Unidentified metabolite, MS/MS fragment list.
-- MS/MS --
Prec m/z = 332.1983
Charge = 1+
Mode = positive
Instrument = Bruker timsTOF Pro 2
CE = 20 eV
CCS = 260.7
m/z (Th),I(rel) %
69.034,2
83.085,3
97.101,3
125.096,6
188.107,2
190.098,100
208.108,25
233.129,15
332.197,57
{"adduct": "[M+H]+", "formula": "C18H25N3O3", "smiles": "CC(C)(C)C1CC1C(=O)N1CCN(c2ccc(C(=O)O)cn2)CC1"}
